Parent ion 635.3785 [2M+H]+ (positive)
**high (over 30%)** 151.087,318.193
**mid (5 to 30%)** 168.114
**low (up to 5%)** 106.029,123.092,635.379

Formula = C16H23N5O2
Fragments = 318.193 C16H24N5O2+; 168.114 C8H14N3O+; 151.087 C8H11N2O+
Smiles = CN(C)C(=O)c1ccc(CNc2nnc(CC3CCCC3)o2)[nH]1
Instrument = Bruker timsTOF Pro 2
Collision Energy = stepped 20/40/60 eV
Ccs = 250.9
